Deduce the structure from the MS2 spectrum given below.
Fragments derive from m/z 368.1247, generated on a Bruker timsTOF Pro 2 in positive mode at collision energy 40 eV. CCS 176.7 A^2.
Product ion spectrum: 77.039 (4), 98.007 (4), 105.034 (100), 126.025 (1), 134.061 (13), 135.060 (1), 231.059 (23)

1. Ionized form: [M+H]+
2. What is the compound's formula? C17H19F2N3O2S
3. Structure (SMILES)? O=C(NCc1nc(CN2CCOC(C(F)F)C2)cs1)c1ccccc1
